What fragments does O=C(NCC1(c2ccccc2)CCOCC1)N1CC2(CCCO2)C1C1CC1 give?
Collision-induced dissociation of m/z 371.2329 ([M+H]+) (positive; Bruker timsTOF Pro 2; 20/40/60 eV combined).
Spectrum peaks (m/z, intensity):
> 30 %: m/z 91.0551 [C7H7+],125.0968 [C8H13O+],137.0967 [C9H13O+],154.1232 [C9H16NO+],371.2338 [C22H31N2O3+]
5–30 %: m/z 93.0707 [C7H9+],108.0816 [C7H10N+],129.0705 [C10H9+],136.1128 [C9H14N+],180.1025 [C10H14NO2+],197.1291 [C10H17N2O2+],218.1183 [C13H16NO2+]
Collision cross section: 189.8
